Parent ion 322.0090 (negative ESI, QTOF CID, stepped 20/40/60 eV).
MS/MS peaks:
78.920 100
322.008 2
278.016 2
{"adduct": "[M-H]-", "formula": "C14H14BrNO3", "fragments": "78.920 Br-", "diagnostic_ions": "78.920 = bromide", "smiles": "O=C(O)C1(C(=O)N2CCc3c(Br)cccc3C2)CC1"}
